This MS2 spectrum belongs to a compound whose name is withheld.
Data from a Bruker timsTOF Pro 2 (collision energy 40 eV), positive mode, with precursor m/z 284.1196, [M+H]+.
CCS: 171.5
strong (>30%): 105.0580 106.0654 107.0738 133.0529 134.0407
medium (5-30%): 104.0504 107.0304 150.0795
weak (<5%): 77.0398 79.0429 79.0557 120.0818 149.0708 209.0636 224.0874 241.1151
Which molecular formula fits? C16H14FN3O. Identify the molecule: 3-{[(5-cyano-2-fluorophenyl)methyl]amino}-2-methylbenzamide. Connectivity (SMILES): Cc1c(NCc2cc(C#N)ccc2F)cccc1C(N)=O.
